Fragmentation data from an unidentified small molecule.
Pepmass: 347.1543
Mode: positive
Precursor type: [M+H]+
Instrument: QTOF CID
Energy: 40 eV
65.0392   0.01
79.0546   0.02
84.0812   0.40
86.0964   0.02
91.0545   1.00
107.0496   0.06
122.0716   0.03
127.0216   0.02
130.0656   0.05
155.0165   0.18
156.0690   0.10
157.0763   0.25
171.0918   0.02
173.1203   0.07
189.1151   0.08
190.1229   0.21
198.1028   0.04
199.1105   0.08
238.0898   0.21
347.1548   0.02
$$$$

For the [M+H]+ case the neutral comes to 347.1543 - 1.0073 = 346.1470 Da.
Taking C17H22N4O2S from the 69 candidates at 10 ppm (+2.0 ppm error, RDBE 9).
Key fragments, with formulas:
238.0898 C12H16NO2S+, loss of C5H7N3
198.1028 C12H12N3+, loss of C5H11NO2S
155.0165 C7H7O2S+, loss of C10H16N4
122.0716 C6H8N3+, loss of C11H15NO2S
91.0545 C7H7+, loss of C10H16N4O2S; benzyl/tropylium
84.0812 C5H10N+, loss of C12H13N3O2S; tetrahydropyridinium (piperidine type)
Here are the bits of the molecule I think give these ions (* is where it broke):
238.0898 *Cc1cccc(S(=O)(=O)N2CCCCC2)c1
198.1028 *c1cccc(CNc2cncc(C)n2)c1
155.0165 *Cc1cccc(S(*)(=O)=O)c1
122.0716 *CNc1cncc(C)n1
Conclusion: 6-methyl-N-{[3-(piperidine-1-sulfonyl)phenyl]methyl}pyrazin-2-amine, C17H22N4O2S, Cc1cncc(NCc2cccc(S(=O)(=O)N3CCCCC3)c2)n1.
